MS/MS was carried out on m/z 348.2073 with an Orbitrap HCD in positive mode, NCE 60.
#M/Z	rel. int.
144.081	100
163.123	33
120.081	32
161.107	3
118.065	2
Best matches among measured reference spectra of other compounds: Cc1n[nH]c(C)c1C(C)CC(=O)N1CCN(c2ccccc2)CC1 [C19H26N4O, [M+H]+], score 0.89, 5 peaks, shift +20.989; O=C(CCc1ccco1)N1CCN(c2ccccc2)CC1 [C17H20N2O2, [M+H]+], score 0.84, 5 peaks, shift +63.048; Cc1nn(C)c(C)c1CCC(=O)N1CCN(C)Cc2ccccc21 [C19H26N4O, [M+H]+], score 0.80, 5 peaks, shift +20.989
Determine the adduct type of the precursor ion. [M+H]+
Chemical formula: C22H25N3O
Ion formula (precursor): C22H26N3O+
Enter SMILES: Cn1ccc2cc(CCC(=O)N3CCN(c4ccccc4)CC3)ccc21
Compound: 3-(1-METHYL-1H-INDOL-5-YL)-1-(4-PHENYLPIPERAZIN-1-YL)PROPAN-1-ONE
